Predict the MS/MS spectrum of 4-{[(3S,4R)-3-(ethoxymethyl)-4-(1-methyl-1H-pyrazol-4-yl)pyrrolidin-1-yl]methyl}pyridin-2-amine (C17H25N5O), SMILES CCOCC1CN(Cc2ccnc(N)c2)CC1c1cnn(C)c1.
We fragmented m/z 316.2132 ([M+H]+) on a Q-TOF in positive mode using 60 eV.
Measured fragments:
78.0347 ... 32 "C5H4N+", 80.0504 ... 100 "C5H6N+", 92.0502 ... 9 "C6H6N+", 93.0573 ... 6 "C6H7N+"
94.0656 ... 9 "C6H8N+", 95.0610 ... 93 "C5H7N2+", 105.0448 ... 4 "C6H5N2+", 107.0609 ... 61 "C6H7N2+"
108.0682 ... 22 "C6H8N2+", 109.0768 ... 7 "C6H9N2+", 119.0608 ... 8 "C7H7N2+", 120.0683 ... 4 "C7H8N2+"
121.0766 ... 6 "C7H9N2+", 131.0604 ... 3 "C8H7N2+", 132.0689 ... 3 "C8H8N2+", 133.0769 ... 8 "C8H9N2+"
135.0926 ... 6 "C8H11N2+", 137.0719 ... 3 "C7H9N2O+"
